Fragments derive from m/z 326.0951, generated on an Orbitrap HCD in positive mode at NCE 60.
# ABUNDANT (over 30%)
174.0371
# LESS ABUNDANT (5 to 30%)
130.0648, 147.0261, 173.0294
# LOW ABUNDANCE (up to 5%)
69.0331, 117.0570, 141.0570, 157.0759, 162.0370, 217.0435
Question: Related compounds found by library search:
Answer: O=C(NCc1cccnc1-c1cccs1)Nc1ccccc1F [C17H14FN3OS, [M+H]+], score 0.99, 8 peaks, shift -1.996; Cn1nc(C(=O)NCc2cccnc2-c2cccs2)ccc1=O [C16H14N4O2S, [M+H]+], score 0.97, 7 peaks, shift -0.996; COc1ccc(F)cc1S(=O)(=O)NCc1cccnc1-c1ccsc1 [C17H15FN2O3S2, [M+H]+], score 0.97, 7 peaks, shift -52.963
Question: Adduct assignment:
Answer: [M+H]+
Question: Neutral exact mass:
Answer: 325.0885
Question: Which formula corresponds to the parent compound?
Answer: C17H15N3O2S
Question: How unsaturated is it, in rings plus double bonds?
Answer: 12
Question: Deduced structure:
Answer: O=C(NCc1cccnc1-c1cccs1)c1cc(C2CC2)on1
